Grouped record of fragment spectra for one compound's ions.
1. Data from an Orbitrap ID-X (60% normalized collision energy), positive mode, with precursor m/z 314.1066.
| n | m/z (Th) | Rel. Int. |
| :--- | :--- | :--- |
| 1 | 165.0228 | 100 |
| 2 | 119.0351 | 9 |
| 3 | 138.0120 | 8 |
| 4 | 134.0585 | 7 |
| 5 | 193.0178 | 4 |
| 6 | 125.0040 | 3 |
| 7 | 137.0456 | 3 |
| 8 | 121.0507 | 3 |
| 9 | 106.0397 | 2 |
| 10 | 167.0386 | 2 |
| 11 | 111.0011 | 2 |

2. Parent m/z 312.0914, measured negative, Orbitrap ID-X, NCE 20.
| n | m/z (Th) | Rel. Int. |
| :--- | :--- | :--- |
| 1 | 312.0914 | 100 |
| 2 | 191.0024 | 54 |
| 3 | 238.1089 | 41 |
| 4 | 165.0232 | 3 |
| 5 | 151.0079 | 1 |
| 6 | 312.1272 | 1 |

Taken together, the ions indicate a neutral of 313.0993 from 314.1066 as [M+H]+; 313.0987 from 312.0914 as [M-H]-.
Question: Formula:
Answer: C15H15N5OS
Question: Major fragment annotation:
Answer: from the [M+H]+ precursor, 193.0178 C7H5N4OS+; 165.0228 C6H5N4S+; 119.0351 C5H3N4+
Question: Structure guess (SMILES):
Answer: Cc1cccc(C)c1NC(=O)CSc1ncnc2nc[nH]c12
